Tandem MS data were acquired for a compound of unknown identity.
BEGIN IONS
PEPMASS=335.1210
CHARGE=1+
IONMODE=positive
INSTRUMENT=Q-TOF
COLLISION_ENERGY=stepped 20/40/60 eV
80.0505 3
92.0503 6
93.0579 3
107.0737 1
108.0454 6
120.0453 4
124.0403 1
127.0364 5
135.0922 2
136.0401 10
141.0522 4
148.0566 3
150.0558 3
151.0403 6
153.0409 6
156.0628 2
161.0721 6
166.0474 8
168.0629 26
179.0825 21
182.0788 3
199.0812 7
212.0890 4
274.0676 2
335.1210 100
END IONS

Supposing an [M+H]+ ion, M works out to 335.1210 - 1.0073 = 334.1137 Da.
Against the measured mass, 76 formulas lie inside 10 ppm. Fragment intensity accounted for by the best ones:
C12H14N8O4 -0.2 ppm, 100%
C14H17F3N2O4 -1.0 ppm, 100%
C17H16F2N2O3 +2.5 ppm, 100%
C12H14N8O4 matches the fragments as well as C17H16F2N2O3; still, the formula is C17H16F2N2O3 (+2.5 ppm, RDBE 10).
Given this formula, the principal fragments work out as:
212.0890 C11H12F2NO+, loss of C6H5NO2
199.0812 C10H11F2NO+, loss of C7H6NO2
182.0788 C10H10F2N+, loss of C7H7NO3
168.0629 C9H8F2N+, loss of C8H9NO3
166.0474 C9H6F2N+, loss of C8H11NO3
141.0522 C8H7F2+, loss of C9H10N2O3
127.0364 C7H5F2+, loss of C10H12N2O3
Give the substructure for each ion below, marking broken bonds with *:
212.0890 *CN1CCOC(c2ccc(F)c(F)c2)C1
199.0812 *N1CCOC(c2ccc(F)c(F)c2)C1
141.0522 *CC(*)c1ccc(F)c(F)c1
127.0364 *C(*)c1ccc(F)c(F)c1
The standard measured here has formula C17H16F2N2O3 and structure O=C(O)c1cccnc1CN1CCOC(c2ccc(F)c(F)c2)C1.
